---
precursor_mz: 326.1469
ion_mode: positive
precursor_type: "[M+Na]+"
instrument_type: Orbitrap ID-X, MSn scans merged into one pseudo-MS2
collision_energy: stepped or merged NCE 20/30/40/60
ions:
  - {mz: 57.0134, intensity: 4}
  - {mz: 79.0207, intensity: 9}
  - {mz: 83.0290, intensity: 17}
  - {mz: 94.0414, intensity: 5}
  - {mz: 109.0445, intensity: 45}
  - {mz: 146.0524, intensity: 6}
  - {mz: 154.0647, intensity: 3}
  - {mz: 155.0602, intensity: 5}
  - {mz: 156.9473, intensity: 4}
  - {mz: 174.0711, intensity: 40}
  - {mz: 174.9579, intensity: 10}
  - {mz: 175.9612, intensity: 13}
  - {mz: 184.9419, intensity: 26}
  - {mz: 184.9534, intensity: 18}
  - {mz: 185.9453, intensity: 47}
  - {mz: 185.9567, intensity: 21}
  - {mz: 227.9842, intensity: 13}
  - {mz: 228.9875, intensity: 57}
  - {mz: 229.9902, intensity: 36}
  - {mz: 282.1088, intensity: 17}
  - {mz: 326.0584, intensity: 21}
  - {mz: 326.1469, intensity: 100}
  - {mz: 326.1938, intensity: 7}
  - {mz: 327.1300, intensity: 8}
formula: C16H21N3O3
rdbe: 8
name: N-{1-[3-(PROPAN-2-YL)-1,2,4-OXADIAZOL-5-YL]CYCLOHEXYL}FURAN-3-CARBOXAMIDE
smiles: CC(C)c1noc(C2(NC(=O)c3ccoc3)CCCCC2)n1
